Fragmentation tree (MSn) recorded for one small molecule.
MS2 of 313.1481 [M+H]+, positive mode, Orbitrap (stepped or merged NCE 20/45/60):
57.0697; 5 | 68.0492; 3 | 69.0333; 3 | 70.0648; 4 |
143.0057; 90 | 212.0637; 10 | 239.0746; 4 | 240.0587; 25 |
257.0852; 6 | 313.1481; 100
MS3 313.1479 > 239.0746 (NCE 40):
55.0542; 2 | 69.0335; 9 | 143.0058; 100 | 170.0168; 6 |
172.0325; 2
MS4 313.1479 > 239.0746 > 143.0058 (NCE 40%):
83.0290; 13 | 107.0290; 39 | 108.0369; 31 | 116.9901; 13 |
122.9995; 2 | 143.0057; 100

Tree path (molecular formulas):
C16H23ClFN2O+ -(C4H10O)-> C12H13ClFN2+ -(C5H8N2)-> C7H5ClF+
1. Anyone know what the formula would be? C16H22ClFN2O
2. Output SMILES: CC(C)(C)NC(=O)C1CCN(Cc2c(F)cccc2Cl)C1
